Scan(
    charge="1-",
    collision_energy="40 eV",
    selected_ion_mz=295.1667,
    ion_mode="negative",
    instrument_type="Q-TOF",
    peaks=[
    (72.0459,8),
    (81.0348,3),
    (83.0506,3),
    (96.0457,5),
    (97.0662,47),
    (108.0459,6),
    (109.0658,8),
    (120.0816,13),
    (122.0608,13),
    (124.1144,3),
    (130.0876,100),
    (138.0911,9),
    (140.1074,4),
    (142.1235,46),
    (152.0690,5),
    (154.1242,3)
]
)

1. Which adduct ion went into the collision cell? [M-H]-
2. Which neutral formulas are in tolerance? C8H24N8O2S (-1.1 ppm), C15H24N2O4 (+1.2 ppm), C18H23F3 (-4.1 ppm); 20 CHNOPSFCl formulas within 10 ppm
3. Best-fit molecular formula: C15H24N2O4
4. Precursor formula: C15H23N2O4-
5. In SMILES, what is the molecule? CCC(C)C(NC(=O)C(C)Cc1c(C)noc1C)C(=O)O
